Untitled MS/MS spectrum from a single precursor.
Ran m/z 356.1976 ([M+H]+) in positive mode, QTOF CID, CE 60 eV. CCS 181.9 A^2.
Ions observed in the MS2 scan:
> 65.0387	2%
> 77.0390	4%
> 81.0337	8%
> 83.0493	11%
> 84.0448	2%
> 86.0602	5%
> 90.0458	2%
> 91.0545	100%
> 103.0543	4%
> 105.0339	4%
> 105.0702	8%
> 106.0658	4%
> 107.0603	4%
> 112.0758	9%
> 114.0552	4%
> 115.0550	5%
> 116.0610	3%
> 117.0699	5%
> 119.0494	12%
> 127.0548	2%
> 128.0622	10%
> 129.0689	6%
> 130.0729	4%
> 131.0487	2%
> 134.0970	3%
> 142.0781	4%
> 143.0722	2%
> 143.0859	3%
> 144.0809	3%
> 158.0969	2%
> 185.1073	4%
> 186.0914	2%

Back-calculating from [M+H]+, 356.1976 - 1.0073 yields a neutral mass of 355.1903 Da.
42 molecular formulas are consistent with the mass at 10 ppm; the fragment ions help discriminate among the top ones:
C20H25N3O3 +2.1 ppm, 96%
C14H26N7O2P +5.0 ppm, 96%
C13H22FN9O2 +6.4 ppm, 99%
C15H23F2N7O -8.1 ppm, 97%
Candidate C20H25N3O3 preferred (+2.1 ppm, RDBE 10); candidates such as C13H22FN9O2 achieve the same coverage only with more heteroatom kinds.
Product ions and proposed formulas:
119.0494 C8H7O+, loss of C12H19N3O2
112.0758 C6H10NO+, loss of C14H16N2O2
91.0545 C7H7+, loss of C13H19N3O3; benzyl/tropylium
83.0493 C5H7O+, loss of C15H19N3O2
81.0337 C5H5O+, loss of C15H21N3O2
Candidate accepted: Cc1cc(C)n(Cc2ccc(C(=O)N3CCOCC34CCOC4)cc2)n1, C20H25N3O3.
